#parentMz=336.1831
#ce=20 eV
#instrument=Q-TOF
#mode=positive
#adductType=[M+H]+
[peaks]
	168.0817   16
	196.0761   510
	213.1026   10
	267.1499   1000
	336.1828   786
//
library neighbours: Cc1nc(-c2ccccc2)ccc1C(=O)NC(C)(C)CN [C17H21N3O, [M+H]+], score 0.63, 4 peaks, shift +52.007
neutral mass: 335.1746
candidate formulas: C19H21N5O (+3.6 ppm), C15H26FNO6 (+4.2 ppm), C17H31Cl2NO (-7.3 ppm), C14H21F4N5 (+7.5 ppm), C18H25NO5 (+7.6 ppm); 25 CHNOPSFCl formulas within 10 ppm
formula: C19H21N5O
fragments: 267.1499 C17H19N2O+; 196.0761 C13H10NO+
smiles: C(=O)(NC(C)C(C)n1cncn1)c1ccc(-c2ccccc2)nc1C
